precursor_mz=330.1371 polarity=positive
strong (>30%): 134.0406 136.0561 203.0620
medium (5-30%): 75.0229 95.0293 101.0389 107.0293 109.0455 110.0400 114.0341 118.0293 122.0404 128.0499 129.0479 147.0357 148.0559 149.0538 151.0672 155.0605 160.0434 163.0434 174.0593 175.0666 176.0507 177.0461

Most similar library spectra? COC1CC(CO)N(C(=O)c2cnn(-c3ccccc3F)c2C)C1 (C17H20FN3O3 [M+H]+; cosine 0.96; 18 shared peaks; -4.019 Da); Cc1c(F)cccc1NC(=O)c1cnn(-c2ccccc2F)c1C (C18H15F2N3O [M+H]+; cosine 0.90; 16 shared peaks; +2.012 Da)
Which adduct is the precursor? [M+H]+
Which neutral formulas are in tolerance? C13H17F2N5O3 (-0.4 ppm), C16H16FN5O2 (+3.1 ppm), C16H19N5OS (-3.7 ppm), C11H19N7O3S (+8.6 ppm); 45 CHNOPSFCl formulas within 10 ppm
From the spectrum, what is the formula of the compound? C16H16FN5O2
Fragmentation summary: 203.0620 C11H8FN2O+; 175.0666 C10H8FN2+; 174.0593 C10H7FN2+; 160.0434 C9H5FN2+; 155.0605 C10H7N2+; 109.0455 C7H6F+; 95.0293 C6H4F+; 75.0229 C6H3+
Structure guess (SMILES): Cc1c(C(=O)Nc2cnn(CCO)c2)cnn1-c1ccccc1F
Instrument: Bruker timsTOF Pro 2
Collision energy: 60 eV
CCS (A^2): 186.3
